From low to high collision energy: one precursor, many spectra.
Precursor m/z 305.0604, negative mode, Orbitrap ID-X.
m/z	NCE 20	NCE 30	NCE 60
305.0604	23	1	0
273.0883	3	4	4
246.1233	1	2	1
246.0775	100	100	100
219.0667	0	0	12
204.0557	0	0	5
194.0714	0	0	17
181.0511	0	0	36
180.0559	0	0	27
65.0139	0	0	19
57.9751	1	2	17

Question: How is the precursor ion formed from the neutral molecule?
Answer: [M-H]-
Question: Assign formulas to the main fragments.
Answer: 194.0714 C12H8N3-
Question: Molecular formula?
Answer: C15H10N6S
Question: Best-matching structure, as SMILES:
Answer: Cc1cc(Sc2ncn[nH]2)n2c(nc3ccccc32)c1C#N
